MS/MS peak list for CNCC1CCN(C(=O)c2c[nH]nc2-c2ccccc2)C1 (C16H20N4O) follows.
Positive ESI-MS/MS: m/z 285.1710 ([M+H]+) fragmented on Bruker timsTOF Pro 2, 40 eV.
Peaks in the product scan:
84.081 9
115.124 10
116.051 5
144.046 17
171.056 100
CCS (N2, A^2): 164.9
